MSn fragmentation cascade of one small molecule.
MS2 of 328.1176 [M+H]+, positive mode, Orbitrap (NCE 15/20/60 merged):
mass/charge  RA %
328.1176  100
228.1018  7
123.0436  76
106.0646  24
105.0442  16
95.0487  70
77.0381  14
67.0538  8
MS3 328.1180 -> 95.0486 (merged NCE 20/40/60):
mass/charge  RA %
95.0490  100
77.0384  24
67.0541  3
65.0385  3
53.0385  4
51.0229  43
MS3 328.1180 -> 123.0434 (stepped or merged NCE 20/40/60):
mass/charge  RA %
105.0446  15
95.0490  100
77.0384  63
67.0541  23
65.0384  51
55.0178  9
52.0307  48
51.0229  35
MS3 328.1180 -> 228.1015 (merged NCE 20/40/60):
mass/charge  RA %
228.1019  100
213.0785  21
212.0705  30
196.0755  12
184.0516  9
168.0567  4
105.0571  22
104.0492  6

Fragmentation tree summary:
C18H18NO5+ -(C12H11NO4)-> C6H7O+
C18H18NO5+ -(C11H11NO3)-> C7H7O2+
C18H18NO5+ -(C4H4O3)-> C14H14NO2+
formula: C18H17NO5
class: Diphenylethers
smiles: COc1ccccc1Oc1ccc(N2CC(C(=O)O)CC2=O)cc1
